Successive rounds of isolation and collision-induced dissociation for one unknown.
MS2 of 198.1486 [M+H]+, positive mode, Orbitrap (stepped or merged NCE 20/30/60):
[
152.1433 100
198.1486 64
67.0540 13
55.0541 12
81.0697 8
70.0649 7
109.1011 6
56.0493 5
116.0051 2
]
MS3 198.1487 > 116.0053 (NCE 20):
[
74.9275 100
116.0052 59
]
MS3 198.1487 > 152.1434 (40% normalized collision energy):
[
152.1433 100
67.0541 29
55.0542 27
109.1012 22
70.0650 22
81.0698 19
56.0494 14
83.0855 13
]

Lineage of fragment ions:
C11H20NO2+ -(CH2O2)-> C10H18N+
formula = C11H19NO2
smiles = O=C(O)C1CC(C2CCCCC2)CN1
name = trans-4-Cyclohexyl-L-proline
